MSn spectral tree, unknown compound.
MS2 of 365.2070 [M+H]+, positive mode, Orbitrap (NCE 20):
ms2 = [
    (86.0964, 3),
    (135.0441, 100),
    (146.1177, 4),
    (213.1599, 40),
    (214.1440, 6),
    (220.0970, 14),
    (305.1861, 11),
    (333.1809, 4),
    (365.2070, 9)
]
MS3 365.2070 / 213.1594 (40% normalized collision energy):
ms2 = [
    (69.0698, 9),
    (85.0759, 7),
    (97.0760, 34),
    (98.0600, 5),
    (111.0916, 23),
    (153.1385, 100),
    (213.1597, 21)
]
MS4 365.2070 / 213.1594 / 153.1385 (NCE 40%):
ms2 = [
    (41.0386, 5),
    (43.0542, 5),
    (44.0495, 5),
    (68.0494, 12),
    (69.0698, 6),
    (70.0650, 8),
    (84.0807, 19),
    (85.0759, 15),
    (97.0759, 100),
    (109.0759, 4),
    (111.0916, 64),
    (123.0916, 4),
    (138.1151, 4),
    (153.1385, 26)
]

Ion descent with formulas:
C19H29N2O5+, minus C8H8O3 gives C11H21N2O2+, minus C2H4O2 gives C9H17N2+
FORMULA: C19H28N2O5
SMILES: COC(=O)C(CC(C)C)NC(=O)CCCNC(=O)c1ccc(OC)cc1
NAME: methyl N-(4-(((4-methoxyphenyl)carbonyl)amino)butanoyl)leucinate
